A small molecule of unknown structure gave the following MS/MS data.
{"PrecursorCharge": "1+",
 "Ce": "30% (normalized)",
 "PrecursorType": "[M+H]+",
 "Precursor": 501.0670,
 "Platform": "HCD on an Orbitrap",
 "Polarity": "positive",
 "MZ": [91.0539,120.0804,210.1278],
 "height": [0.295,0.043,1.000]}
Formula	C23H21IN2O3
Smiles	O=C(O)c1cc(I)ccc1NC(=O)C(Cc1ccccc1)NCc1ccccc1
